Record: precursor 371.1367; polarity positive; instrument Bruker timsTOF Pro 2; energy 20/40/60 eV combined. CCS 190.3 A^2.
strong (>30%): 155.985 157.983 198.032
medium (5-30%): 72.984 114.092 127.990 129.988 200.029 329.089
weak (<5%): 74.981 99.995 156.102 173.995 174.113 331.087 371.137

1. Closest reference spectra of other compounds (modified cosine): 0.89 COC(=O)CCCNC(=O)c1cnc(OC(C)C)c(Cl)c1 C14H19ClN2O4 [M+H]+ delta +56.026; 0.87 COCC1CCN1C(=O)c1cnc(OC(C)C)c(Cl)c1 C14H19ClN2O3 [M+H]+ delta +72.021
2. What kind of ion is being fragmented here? [M+H]+
3. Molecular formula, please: C17H23ClN2O5
4. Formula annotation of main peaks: 329.089 C14H18ClN2O5+, 198.032 C9H9ClNO2+, 174.113 C8H16NO3+, 155.985 C6H3ClNO2+, 127.990 C5H3ClNO+, 114.092 C6H12NO+
5. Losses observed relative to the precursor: C3H6 (propene) to 329.089
6. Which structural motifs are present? carboxylic acid; amide; pyridine; aryl chloride
7. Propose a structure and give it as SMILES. CC(C)Oc1ncc(C(=O)N(CCC(=O)O)C2CCOCC2)cc1Cl
